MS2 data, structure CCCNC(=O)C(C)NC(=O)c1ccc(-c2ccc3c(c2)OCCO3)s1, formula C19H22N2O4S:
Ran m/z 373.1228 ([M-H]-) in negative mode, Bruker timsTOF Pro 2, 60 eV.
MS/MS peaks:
[
89.002 Th / 32
129.035 Th / 564
133.011 Th / 36
140.058 Th / 47
155.081 Th / 35
161.006 Th / 208
189.001 Th / 1000
217.032 Th / 273
]
